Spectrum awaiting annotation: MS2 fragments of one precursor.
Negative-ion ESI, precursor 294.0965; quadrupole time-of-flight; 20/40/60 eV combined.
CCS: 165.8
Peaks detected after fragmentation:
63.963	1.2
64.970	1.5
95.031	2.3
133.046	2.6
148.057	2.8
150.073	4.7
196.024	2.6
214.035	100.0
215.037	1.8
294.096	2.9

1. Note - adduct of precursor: [M-H]-
2. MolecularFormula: C15H18FNO2S
3. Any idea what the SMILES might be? C=CCC1(S(=O)(=O)NC2CCc3cc(F)ccc32)CC1
